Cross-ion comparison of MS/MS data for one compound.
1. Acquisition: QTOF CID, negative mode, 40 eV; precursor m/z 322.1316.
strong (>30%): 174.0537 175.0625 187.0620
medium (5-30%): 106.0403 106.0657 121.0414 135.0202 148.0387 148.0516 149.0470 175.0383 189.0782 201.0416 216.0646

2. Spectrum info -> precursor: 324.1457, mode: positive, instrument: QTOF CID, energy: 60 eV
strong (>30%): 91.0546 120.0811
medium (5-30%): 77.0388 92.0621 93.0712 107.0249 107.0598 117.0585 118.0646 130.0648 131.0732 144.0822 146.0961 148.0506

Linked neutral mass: 323.1389 from 322.1316 as [M-H]-, 323.1384 from 324.1457 as [M+H]+
{"formula": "C17H17N5O2", "fragments": "from the [M-H]- precursor, 187.0620 C9H7N4O-; 175.0625 C8H7N4O-; 149.0470 C6H5N4O-; 148.0516 C7H6N3O-; 106.0657 C7H8N-", "smiles": "Cc1ccc(N2CCC(Nc3ncnc4onc(C)c34)C2=O)cc1"}
